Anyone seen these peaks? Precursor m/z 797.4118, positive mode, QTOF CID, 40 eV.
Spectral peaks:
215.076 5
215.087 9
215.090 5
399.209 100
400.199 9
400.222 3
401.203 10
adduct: [2M+H]+
fragments: 215.087 C14H12FO+
formula: C23H27FN2O3
rdbe: 11
smiles: O=C1CCC(NCc2cccc(OCc3ccccc3F)c2)C(C2CCCO2)N1
